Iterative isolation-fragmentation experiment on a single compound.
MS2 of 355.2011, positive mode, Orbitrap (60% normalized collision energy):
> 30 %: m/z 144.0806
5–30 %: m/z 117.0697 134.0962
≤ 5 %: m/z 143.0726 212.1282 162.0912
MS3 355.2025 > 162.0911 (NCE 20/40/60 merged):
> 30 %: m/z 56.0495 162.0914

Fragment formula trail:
C21H27N2O3+ -(C11H15NO2)-> C10H12NO+
1. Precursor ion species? [M+H]+
2. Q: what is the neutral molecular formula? C21H26N2O3
3. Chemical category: Alkaloids and derivatives > Yohimbine alkaloids
4. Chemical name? .beta.-Yohimbine
5. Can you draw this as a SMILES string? COC(=O)C1C(O)CCC2CN3CCc4c([nH]c5ccccc45)C3CC21
